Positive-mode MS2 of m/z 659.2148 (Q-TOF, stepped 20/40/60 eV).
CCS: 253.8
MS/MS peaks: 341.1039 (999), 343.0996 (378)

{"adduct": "[2M+Na]+", "neutral_mass": "318.1135", "formula": "C17H19ClN2O2"}
